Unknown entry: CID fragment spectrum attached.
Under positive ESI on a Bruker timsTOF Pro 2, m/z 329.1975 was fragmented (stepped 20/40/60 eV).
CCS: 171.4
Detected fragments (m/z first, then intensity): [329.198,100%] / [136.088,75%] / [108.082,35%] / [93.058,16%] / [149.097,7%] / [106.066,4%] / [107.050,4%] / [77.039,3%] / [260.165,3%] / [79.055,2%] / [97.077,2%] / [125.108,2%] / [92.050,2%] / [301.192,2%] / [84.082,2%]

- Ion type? [M+H]+
- What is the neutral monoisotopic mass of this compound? 328.1899
- Elemental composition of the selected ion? C18H25N4O2+
- Can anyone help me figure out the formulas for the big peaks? 136.088 C7H10N3+, 108.082 C7H10N+, 93.058 C6H7N+
- m/z 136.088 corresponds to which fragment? C7H10N3+
- Proposed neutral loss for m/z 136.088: C11H15NO2
- Which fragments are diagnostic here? 77.039 = phenyl
- Molecular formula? C18H24N4O2
- What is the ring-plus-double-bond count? 9
- Which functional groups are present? amide, benzene ring
- Resolved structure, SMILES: CCCOc1cccc(CC(=O)NC2CCc3nnn(C)c3C2)c1
